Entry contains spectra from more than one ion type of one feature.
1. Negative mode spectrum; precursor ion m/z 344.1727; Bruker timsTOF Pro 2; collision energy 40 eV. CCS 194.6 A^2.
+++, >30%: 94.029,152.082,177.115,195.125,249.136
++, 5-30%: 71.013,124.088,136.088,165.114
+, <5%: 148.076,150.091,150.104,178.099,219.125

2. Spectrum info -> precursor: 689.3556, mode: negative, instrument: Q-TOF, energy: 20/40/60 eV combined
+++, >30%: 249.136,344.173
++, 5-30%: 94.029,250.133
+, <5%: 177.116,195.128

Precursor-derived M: 345.1800 from 344.1727 as [M-H]-; 345.1814 from 689.3556 as [2M-H]-.
formula	C17H23N5O3
fragments	from the [M-H]- precursor, 249.136 C12H17N4O2-, 195.125 C9H15N4O-, 177.115 C9H13N4-, 152.082 C7H10N3O-, 94.029 C5H4NO-
smiles	CCCc1n[nH]c(C2CN(C(=O)CCn3ccccc3=O)CCO2)n1
